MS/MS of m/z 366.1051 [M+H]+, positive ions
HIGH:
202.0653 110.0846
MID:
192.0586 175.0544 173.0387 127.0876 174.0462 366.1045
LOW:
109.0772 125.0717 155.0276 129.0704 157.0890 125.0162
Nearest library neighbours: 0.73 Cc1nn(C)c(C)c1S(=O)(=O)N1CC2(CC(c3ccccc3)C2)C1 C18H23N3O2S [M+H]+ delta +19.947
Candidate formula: C17H20ClN3O2S
Fragment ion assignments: 192.0586 C9H10N3S+, 110.0846 C6H10N2+, 109.0772 C6H9N2+
To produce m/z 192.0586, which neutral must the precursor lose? C8H11ClO2
How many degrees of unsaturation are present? 9
Suggested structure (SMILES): Cc1nn(C)c(C)c1S(=O)(=O)N1CC=C(c2ccccc2Cl)CC1
MS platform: Bruker timsTOF Pro 2
Collision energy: 40 eV
CCS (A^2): 177.9
